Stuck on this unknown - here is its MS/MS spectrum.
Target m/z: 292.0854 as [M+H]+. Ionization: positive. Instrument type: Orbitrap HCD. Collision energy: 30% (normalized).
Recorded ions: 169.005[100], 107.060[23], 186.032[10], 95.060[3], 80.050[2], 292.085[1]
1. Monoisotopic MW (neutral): 291.0775
2. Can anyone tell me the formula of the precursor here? C14H15ClN3O2+
3. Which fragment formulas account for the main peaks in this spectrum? 186.032 C8H9ClNO2+; 169.005 C8H6ClO2+; 107.060 C6H7N2+
4. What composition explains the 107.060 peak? C6H7N2+
5. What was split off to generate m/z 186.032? C6H6N2
6. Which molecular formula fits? C14H14ClN3O2
7. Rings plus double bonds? 9
8. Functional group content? amide, methoxy, benzene ring, imidazole, aryl chloride
9. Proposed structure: O(C)c1cc(Cl)ccc1C(=O)N1CCc2nc[nH]c2C1
10. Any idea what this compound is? 5-(4-CHLORO-2-METHOXYBENZOYL)-4,5,6,7-TETRAHYDRO-1H-IMIDAZO[4,5-C]PYRIDINE
